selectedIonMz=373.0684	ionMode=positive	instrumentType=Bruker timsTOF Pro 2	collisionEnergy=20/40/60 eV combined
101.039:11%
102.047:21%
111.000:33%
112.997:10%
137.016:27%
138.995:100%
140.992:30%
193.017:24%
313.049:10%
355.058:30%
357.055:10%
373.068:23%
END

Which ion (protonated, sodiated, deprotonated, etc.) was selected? [M+H]+. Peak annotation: 355.058 C15H11ClF3N4O+, 313.049 C15H10ClN4O2+. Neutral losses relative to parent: H2O (water) to 355.058. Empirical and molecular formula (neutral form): C15H12ClF3N4O2. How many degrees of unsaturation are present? 10. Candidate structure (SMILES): OCCc1cn(Cc2nnc(-c3cccc(Cl)c3)o2)nc1C(F)(F)F.
